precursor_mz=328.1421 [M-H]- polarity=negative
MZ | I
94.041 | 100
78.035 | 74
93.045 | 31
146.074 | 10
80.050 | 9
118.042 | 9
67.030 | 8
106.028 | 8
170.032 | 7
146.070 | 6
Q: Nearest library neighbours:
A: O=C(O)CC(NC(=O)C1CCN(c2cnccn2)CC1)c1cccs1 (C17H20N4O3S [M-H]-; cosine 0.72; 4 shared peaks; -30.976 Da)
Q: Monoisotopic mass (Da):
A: 329.1488
Q: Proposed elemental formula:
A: C16H19N5O3
Q: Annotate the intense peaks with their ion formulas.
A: 146.074 C8H8N3-, 94.041 C4H4N3-, 93.045 C5H5N2-, 80.050 C5H6N-, 78.035 C5H4N-
Q: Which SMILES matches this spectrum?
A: COc1ncccc1C(=O)NC1CCOCC1Nc1ccncn1
Q: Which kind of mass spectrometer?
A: Bruker timsTOF Pro 2
Q: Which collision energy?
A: 60 eV
Q: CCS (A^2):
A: 179.6
